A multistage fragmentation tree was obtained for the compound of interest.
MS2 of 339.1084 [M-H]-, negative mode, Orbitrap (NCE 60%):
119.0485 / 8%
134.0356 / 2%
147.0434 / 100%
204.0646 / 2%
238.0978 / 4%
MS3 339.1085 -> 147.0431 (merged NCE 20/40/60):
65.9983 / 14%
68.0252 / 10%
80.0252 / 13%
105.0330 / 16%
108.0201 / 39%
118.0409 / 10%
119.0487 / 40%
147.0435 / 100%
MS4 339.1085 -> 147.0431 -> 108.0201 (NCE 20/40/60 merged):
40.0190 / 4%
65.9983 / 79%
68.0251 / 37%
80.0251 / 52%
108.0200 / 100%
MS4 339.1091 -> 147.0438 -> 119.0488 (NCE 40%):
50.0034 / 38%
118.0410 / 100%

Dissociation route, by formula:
C17H15N4O4- -(C10H10NO3)-> C7H5N3O- -(C3H3)-> C4H2N3O-
C17H15N4O4- -(C10H10NO3)-> C7H5N3O- -(CO)-> C6H5N3-
{"formula": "C17H16N4O4", "smiles": "O=C(O)CNC(=O)c1c(=O)cc(CCc2ccccc2)n2[nH]cnc12", "name": "Enarodustat"}
